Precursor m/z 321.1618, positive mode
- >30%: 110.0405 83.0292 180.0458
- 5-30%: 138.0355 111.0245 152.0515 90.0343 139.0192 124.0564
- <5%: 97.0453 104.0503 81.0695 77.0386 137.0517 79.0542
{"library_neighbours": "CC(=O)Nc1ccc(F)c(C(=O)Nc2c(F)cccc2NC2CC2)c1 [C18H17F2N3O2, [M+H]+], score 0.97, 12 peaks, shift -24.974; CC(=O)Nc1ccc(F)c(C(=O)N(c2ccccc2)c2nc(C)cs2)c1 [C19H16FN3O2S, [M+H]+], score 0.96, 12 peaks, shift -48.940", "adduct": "[M+H]+", "candidate_formulas": "C8H23F2N6O3P (+2.5 ppm), C17H21FN2O3 (+2.8 ppm), C11H23F3N2O5 (-4.3 ppm), C17H24ClF3 (+8.3 ppm); 36 CHNOPSFCl formulas within 10 ppm", "formula": "C17H21FN2O3", "precursor_ion": "C17H22FN2O3+", "fragments": "180.0458 C9H7FNO2+, 152.0515 C8H7FNO+, 138.0355 C7H5FNO+, 124.0564 C7H7FN+, 110.0405 C6H5FN+, 90.0343 C6H4N+", "smiles": "CC(=O)Nc1ccc(F)c(C(=O)N2CCOC3CCCCC32)c1", "instrument": "Bruker timsTOF Pro 2", "collision_energy": "60 eV", "ccs": "174.6"}
